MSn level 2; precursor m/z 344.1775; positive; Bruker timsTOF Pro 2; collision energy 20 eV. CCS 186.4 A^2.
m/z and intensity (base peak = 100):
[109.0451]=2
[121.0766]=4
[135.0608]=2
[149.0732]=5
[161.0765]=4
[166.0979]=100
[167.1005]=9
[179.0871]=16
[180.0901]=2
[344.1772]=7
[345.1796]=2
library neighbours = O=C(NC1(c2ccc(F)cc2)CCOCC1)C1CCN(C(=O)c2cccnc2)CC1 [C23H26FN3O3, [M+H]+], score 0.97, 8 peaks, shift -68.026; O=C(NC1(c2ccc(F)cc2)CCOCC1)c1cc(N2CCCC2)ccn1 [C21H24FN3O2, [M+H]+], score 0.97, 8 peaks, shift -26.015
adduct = [M+H]+
formula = C19H22FN3O2
fragments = 179.0871 C11H12FO+, 166.0979 C8H12N3O+, 161.0765 C11H10F+
smiles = CN(C)c1ccnc(C(=O)NC2(c3cccc(F)c3)CCOCC2)c1
